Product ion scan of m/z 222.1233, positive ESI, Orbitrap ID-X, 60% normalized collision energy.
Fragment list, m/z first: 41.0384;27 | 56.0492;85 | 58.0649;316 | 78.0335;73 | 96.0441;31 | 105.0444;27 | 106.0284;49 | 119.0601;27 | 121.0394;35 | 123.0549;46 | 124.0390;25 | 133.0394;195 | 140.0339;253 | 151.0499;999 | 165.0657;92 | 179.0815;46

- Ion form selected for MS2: [M+H]+
- Formula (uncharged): C11H15N3O2
- Predicted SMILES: O=C(O)c1ccc(N2CCCNCC2)nc1
